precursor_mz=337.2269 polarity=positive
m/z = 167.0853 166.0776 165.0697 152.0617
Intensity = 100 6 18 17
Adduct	[M+H]+
Neutral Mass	336.2202
Candidate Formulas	C22H28N2O (-1.6 ppm), C17H28F4N2 (+2.3 ppm), C16H33ClN2O3 (+4.9 ppm); 7 CHNOPSFCl formulas within 5 ppm
Formula	C22H28N2O
Fragments	167.0853 C13H11+, 166.0776 C13H10+, 165.0697 C13H9+
Smiles	CC(C)(C)NC(=O)C1CCN(C(c2ccccc2)c2ccccc2)C1
Instrument	Orbitrap ID-X
Collision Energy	60% (normalized)
